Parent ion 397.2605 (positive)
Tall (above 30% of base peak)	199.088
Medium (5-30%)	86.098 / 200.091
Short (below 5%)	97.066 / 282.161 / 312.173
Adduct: [M+H]+
Candidate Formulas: C16H32N10S (0.0 ppm), C23H32N4O2 (+1.8 ppm), C13H30F2N10O2 (+2.8 ppm), C12H32N10O5 (-6.3 ppm), C16H37N4O5P (+7.7 ppm); 43 CHNOPSFCl formulas within 10 ppm
Formula: C23H32N4O2
Precursor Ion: C23H33N4O2+
Fragments: 312.173 C18H22N3O2+, 199.088 C12H11N2O+, 86.098 C5H12N+
Neutral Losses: C5H11N (piperidine) to 312.173
Smiles: Cc1ccccc1-n1ncc(C(=O)NCC2(N3CCCCC3)CCOCC2)c1C
Instrument: Bruker timsTOF Pro 2
Collision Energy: 40 eV
Ccs: 203.1
